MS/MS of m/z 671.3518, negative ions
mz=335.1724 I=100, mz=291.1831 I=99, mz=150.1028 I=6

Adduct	[2M-H]-
Formula	C16H24N4O4
Fragments	335.1724 C16H23N4O4-; 291.1831 C15H23N4O2-; 150.1028 C8H12N3-
Groups	carboxylic acid; urea; piperidine; morpholine; pyrazole
Smiles	CC1CN(C(=O)N2CCC(n3ccc(C(=O)O)n3)CC2)CC(C)O1
Instrument	Bruker timsTOF Pro 2
Collision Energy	40 eV
Ccs	259.9
